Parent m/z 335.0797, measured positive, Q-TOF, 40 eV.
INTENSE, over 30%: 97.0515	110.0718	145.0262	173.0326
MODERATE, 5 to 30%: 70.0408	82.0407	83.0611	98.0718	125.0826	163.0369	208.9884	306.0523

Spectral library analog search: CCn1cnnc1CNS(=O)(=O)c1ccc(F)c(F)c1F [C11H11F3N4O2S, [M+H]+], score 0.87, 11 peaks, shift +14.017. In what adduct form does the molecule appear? [M+H]+. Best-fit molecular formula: C12H13F3N4O2S. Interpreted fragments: 208.9884 C7H4F3O2S+; 145.0262 C7H4F3+; 110.0718 C5H8N3+. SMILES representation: CCn1cnnc1CNS(=O)(=O)c1ccc(C(F)(F)F)cc1.
